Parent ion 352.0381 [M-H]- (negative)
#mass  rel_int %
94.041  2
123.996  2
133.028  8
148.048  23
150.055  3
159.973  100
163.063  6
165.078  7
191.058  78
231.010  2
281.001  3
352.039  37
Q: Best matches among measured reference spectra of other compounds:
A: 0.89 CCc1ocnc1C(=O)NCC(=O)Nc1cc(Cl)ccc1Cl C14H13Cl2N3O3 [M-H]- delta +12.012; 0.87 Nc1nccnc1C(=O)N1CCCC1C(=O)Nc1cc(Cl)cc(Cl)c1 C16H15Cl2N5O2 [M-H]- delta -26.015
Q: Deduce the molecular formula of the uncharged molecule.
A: C14H13Cl2N5O2
Q: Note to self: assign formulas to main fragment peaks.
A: 191.058 C8H7N4O2-; 165.078 C7H9N4O-; 159.973 C6H4Cl2N-
Q: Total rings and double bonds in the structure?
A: 10
Q: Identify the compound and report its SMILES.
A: Clc1ccc(NC(=O)CN(C)C(=O)c2nccnc2N)cc1Cl
Q: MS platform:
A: Bruker timsTOF Pro 2
Q: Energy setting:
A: stepped 20/40/60 eV
